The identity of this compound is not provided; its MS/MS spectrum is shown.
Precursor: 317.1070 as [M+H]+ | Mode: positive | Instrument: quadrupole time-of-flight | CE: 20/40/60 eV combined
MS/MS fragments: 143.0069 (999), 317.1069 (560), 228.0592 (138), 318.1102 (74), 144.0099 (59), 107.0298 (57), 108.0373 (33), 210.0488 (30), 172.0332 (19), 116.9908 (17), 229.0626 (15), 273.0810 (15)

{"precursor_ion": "C14H19ClFN2O3+", "formula": "C14H18ClFN2O3", "smiles": "CN(CC(=O)O)C1CN(Cc2ccc(F)cc2Cl)CC1O"}
